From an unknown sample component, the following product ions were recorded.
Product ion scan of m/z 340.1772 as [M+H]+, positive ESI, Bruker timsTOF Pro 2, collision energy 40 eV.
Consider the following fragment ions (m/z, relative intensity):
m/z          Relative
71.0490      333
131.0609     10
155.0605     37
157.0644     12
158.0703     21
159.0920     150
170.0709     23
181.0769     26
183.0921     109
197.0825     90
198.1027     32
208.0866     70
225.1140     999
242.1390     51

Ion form [M+H]+; neutral M computed as 340.1772 - 1.0073 = 339.1699.
Formula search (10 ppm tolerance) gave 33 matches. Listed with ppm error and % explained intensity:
C9H23FN9O2P +0.8 ppm, 96%
C18H21N5O2 +1.2 ppm, 96%
C10H25N7O4S +3.1 ppm, 90%
C15H31ClNO3P -9.1 ppm, 76%
Candidate C18H21N5O2 preferred (+1.2 ppm, RDBE 11); candidates such as C9H23FN9O2P achieve the same coverage only with more heteroatom kinds.
Candidate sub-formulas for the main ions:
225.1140 C13H13N4+, loss of C5H9NO2
208.0866 C13H10N3+, loss of C5H12N2O2
197.0825 C11H9N4+, loss of C7H13NO2
183.0921 C12H11N2+, loss of C6H11N3O2
71.0490 C4H7O+, loss of C14H15N5O
Taken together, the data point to N-[3-(5-amino-4-cyano-1-phenyl-1H-pyrazol-3-yl)propyl]oxolane-2-carboxamide (C18H21N5O2; N#Cc1c(CCCNC(=O)C2CCCO2)nn(-c2ccccc2)c1N).
